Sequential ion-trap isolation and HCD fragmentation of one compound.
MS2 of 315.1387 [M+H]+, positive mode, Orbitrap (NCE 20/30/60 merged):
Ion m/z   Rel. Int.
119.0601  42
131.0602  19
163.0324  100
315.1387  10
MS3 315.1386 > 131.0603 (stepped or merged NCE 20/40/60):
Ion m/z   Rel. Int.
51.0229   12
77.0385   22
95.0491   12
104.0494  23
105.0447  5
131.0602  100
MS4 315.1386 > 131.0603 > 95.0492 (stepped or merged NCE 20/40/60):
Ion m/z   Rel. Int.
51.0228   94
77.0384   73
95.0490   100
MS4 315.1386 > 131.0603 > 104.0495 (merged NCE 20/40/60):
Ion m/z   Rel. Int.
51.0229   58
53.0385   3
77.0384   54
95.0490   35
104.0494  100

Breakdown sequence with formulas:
C15H19N6S+ -(C7H12N4S)-> C8H7N2+ -(CHN)-> C7H6N+
1. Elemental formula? C15H18N6S
2. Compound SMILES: n1nnc(SCc2nc3ccccc3[nH]2)n1C1CCCCC1
